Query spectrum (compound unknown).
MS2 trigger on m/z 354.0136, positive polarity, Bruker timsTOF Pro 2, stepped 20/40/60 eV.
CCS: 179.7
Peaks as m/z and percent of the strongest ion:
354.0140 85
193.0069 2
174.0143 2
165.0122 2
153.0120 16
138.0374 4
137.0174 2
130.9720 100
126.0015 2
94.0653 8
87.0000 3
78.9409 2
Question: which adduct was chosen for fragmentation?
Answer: [M+H]+
Question: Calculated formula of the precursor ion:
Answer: C14H13ClN3O2S2+
Question: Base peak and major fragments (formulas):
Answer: 153.0120 C6H5N2OS+; 138.0374 C7H8NS+; 130.9720 C5H4ClS+
Question: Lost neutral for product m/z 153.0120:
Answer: C8H8ClNOS
Question: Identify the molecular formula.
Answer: C14H12ClN3O2S2
Question: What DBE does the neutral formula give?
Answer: 10
Question: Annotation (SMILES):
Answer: CN(Cc1ccc(Cl)s1)C(=O)Cn1cnc2ccsc2c1=O
